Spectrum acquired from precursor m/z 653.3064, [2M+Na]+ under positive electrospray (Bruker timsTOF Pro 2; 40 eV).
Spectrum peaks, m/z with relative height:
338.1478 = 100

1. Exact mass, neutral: 315.1583
2. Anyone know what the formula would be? C17H21N3O3
3. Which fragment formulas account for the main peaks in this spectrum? 338.1478 C17H21N3NaO3+
